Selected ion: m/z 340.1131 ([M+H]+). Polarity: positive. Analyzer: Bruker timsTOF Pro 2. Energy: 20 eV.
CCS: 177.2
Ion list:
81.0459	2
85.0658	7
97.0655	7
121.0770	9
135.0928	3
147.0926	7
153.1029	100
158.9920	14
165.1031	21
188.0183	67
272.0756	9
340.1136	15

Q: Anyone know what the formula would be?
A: C15H18FN3O3S
Q: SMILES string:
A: O=S(=O)(NCC1CCCOC1c1cn[nH]c1)c1ccccc1F
